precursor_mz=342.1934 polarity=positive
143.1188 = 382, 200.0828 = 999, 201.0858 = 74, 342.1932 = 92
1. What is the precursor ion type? [M+H]+
2. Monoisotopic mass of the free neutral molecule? 341.1852
3. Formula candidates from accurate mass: C13H26F3N5S (+0.1 ppm), C18H23N5O2 (+2.8 ppm), C14H28FNO7 (+3.4 ppm), C13H24ClN9 (+5.3 ppm), C15H33ClNO3P (-7.4 ppm); 32 CHNOPSFCl formulas within 10 ppm
4. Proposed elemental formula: C18H23N5O2
5. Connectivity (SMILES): Cc1c(NC(=O)N2CCN3CCOCC3C2)cnn1-c1ccccc1
6. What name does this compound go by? N-(5-methyl-1-phenyl-1H-pyrazol-4-yl)-octahydropyrazino[2,1-c][1,4]oxazine-8-carboxamide
7. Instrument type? Bruker timsTOF Pro 2
8. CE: 20 eV
9. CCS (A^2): 190.7
